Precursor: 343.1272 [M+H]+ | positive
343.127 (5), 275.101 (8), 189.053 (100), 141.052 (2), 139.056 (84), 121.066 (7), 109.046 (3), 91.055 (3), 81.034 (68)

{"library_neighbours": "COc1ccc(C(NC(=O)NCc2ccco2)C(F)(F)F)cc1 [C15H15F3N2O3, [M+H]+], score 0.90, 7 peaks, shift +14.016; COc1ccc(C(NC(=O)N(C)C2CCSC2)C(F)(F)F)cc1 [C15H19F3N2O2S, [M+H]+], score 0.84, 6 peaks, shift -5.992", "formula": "C16H17F3N2O3", "fragments": "275.101 C12H14F3N2O2+; 189.053 C9H8F3O+; 81.034 C5H5O+", "diagnostic_ions": "91.055 = benzyl/tropylium", "smiles": "COc1ccc(C(NC(=O)N(C)Cc2ccco2)C(F)(F)F)cc1", "instrument": "Bruker timsTOF Pro 2", "collision_energy": "20/40/60 eV combined", "ccs": "170.9"}
